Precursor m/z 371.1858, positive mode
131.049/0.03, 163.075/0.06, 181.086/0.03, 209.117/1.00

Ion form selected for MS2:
[M+H-H2O]+
Which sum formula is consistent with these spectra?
C22H28O6
What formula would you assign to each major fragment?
209.117 C12H17O3+, 163.075 C10H11O2+, 131.049 C9H7O+
Chemical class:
Cinnamyl alcohols
Functional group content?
alcohol; methoxy; benzene ring
Write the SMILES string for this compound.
COc1cc(C=CCO)ccc1OC(C)Cc1cc(OC)c(OC)c(OC)c1
MS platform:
Orbitrap ID-X
Which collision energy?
NCE 20
